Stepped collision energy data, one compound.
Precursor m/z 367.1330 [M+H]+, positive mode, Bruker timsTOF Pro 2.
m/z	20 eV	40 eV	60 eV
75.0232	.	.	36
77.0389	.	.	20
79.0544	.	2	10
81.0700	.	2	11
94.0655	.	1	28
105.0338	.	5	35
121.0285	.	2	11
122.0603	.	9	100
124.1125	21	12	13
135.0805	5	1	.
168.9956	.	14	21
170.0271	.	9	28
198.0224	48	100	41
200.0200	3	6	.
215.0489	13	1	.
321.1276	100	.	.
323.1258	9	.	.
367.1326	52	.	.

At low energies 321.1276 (C16H21N2O3S+) dominates the spectrum; 122.0603 (C7H8NO+) does so at high energies.
Q: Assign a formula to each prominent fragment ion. 321.1276 C16H21N2O3S+, 198.0224 C8H8NO3S+, 170.0271 C7H8NO2S+, 168.9956 C7H5O3S+, 124.1125 C8H14N+, 122.0603 C7H8NO+, 121.0285 C7H5O2+, 105.0338 C7H5O+. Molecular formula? C17H22N2O5S. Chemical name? 1-[3-(methylsulfamoyl)benzoyl]-octahydro-1H-indole-2-carboxylic acid. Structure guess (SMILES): CNS(=O)(=O)c1cccc(C(=O)N2C(C(=O)O)CC3CCCCC32)c1.
